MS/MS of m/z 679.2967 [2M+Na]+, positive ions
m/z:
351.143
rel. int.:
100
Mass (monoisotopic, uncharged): 328.1535
Proposed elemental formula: C17H20N4O3
Assign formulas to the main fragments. 351.143 C17H20N4NaO3+
Instrument: Bruker timsTOF Pro 2
Collision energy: 20/40/60 eV combined
CCS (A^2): 272.3
